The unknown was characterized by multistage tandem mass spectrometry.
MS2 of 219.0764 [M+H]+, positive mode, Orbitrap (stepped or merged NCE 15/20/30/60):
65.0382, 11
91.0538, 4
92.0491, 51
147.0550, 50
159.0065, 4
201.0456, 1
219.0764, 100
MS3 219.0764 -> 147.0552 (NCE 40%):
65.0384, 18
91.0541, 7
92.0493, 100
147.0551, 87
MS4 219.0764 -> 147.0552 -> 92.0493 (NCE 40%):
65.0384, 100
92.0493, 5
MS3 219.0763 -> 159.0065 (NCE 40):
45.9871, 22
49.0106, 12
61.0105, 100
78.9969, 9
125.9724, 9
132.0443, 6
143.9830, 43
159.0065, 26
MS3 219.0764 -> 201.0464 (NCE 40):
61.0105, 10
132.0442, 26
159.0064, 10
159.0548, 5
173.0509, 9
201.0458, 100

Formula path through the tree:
C11H11N2O3+ -(C3H4O2)-> C8H7N2O+ -(C2HNO)-> C6H6N+
C11H11N2O3+ -(C2H8N2)-> C9H3O3+
{"formula": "C11H10N2O3", "smiles": "C(=O)(O)CCn1ncc(=O)c2ccccc21"}
